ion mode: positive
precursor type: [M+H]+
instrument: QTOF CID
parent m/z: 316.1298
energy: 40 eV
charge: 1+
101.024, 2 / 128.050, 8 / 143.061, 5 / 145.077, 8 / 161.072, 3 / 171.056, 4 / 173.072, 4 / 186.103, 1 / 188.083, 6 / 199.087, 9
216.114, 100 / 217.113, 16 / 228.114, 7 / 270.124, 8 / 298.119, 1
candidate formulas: C11H20F3N3O2S (-1.0 ppm), C16H17N3O4 (+2.0 ppm), C8H22ClN7O2S (-6.0 ppm), C11H26ClN3OS2 (+6.2 ppm), C9H22FN5O2S2 (+8.3 ppm); 43 CHNOPSFCl formulas within 10 ppm
formula: C16H17N3O4
fragments: 270.124 C15H16N3O2+; 216.114 C12H14N3O+; 199.087 C12H11N2O+; 145.077 C9H9N2+; 128.050 C9H6N+
smiles: CCNC(=O)c1cc(NC(=O)CCC(=O)O)nc2ccccc12
